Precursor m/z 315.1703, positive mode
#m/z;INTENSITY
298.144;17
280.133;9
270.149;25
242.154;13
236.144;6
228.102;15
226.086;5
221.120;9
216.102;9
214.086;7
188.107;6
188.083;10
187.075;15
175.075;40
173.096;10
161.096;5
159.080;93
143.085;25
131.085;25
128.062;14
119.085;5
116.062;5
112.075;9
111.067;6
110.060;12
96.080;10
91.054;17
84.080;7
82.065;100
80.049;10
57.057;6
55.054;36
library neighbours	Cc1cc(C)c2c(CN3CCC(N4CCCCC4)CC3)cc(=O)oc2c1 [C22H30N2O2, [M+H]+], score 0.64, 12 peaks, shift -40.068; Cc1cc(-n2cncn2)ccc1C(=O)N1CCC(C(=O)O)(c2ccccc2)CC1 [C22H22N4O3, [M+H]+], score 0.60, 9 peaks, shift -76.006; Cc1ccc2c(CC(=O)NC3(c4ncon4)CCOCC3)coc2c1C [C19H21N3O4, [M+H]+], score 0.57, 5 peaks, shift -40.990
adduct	[M+H]+
candidate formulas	C18H22N2O3 (-0.1 ppm), C15H26ClF3O (+1.9 ppm), C13H25F3N2OS (-3.0 ppm), C13H22F4N2O2 (+4.1 ppm), C11H19FN8O2 (+4.8 ppm); 17 CHNOPSFCl formulas within 5 ppm
formula	C18H22N2O3
class	Coumarins and derivatives
groups	amide; tertiary amine; benzene ring; piperidine
smiles	Cc1ccc2c(CN3CCC(C(N)=O)CC3)cc(=O)oc2c1C
instrument	Orbitrap ID-X
collision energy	NCE 60
